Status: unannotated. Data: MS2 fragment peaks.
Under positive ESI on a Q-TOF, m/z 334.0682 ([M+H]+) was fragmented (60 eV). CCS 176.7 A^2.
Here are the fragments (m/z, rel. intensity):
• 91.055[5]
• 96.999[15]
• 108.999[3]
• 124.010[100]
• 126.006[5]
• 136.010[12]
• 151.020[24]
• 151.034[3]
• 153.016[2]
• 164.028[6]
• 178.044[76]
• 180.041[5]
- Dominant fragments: 178.044 C8H8N3S+, 164.028 C7H6N3S+, 151.020 C8H7OS+, 136.010 C6H4N2S+, 91.055 C7H7+
- Give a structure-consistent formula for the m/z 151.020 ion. C8H7OS+
- Loss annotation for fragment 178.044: C7H8O2S
- Predicted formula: C15H15N3O2S2
- Structural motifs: aniline nitrogen, benzene ring, thiophene, pyrimidine
- Candidate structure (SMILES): c1ccccc1CS(=O)(=O)CCNc1ncnc2sccc12
- Library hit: N-(2-phenylmethanesulfonylethyl)thieno[2,3-d]pyrimidin-4-amine
